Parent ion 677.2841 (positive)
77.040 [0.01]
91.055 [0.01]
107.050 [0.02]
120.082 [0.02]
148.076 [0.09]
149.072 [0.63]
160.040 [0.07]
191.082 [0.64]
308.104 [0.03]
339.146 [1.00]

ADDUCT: [2M+H]+
FORMULA: C18H18N4O3
SMILES: CNC(=O)c1ccc(CNc2nc(-c3cccc(OC)c3)no2)cc1
INSTRUMENT: Bruker timsTOF Pro 2
COLLISION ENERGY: 20/40/60 eV combined
CCS: 243.8
